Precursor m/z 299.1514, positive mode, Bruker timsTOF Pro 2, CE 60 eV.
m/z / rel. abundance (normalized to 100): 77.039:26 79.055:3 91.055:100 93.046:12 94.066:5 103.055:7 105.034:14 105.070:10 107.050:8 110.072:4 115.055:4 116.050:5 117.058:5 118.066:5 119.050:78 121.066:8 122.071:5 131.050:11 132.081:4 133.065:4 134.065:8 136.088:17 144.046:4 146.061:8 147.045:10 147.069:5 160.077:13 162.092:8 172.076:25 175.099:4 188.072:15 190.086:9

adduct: [M+H]+
formula: C16H18N4O2
smiles: Cc1ccnc(NCCN2Cc3ccccc3OCC2=O)n1
